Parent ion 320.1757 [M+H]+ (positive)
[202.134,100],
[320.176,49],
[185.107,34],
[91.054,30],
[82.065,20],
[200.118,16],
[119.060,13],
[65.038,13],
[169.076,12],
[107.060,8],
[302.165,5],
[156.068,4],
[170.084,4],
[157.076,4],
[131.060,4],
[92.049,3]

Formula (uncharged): C20H21N3O. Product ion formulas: 202.134 C12H16N3+, 200.118 C12H14N3+, 185.107 C12H13N2+, 169.076 C11H9N2+, 119.060 C7H7N2+, 91.054 C7H7+, 82.065 C5H8N+, 65.038 C5H5+. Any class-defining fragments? 91.054 = benzyl/tropylium. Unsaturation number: 12. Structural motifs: amide; benzene ring; piperidine; imidazole. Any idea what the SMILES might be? O=C(Cc1ccccc1)N1CCC(c2nc3ccccc3[nH]2)CC1. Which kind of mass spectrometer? Orbitrap ID-X, MSn scans merged into one pseudo-MS2. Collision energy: stepped or merged NCE 20/40/45/60.
